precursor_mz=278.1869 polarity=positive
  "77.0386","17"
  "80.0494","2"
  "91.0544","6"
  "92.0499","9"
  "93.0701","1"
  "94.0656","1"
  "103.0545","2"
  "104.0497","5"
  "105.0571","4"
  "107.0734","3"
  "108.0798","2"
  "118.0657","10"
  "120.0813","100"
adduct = [M+H]+
neutral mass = 277.1790
formula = C15H23N3O2
smiles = CCC1COCCN1C(=O)NCCc1ccncc1C
name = 3-ethyl-N-[2-(3-methylpyridin-4-yl)ethyl]morpholine-4-carboxamide
instrument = Bruker timsTOF Pro 2
collision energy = 60 eV
ccs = 167.9
